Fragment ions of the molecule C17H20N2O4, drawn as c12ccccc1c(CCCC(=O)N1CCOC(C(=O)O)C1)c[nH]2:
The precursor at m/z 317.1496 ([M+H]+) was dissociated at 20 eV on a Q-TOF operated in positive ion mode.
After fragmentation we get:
317.149 (8), 200.092 (7), 186.092 (100), 132.066 (9)
CCS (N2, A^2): 168.7
